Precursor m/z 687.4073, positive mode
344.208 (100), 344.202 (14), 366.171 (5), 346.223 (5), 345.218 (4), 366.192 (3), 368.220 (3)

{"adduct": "[2M+H]+", "formula": "C18H25N5O2", "fragments": "344.208 C18H26N5O2+", "instrument": "Bruker timsTOF Pro 2", "collision_energy": "20 eV"}
